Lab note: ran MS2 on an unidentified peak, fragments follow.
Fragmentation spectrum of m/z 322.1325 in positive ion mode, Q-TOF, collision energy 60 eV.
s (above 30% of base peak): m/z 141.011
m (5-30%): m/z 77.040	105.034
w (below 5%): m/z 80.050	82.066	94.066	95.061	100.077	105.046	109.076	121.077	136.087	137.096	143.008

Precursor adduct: [M+H]+. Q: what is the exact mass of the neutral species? 321.1244. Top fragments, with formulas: 141.011 C7H6ClO+, 105.034 C7H5O+, 77.040 C6H5+. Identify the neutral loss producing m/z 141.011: C9H15N3O. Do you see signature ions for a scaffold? 100.077 = methylene-morpholinium; 77.040 = phenyl. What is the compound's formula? C16H20ClN3O2. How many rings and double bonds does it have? 8. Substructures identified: phenol, tertiary amine, benzene ring, morpholine, pyrazole, aryl chloride. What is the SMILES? Cn1cc(C2(C)CN(Cc3ccc(O)c(Cl)c3)CCO2)cn1.
